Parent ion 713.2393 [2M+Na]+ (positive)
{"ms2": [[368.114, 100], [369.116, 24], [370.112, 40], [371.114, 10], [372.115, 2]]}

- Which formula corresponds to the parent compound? C18H20ClN3O2
- Instrument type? Bruker timsTOF Pro 2
- Energy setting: stepped 20/40/60 eV
- CCS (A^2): 255.1
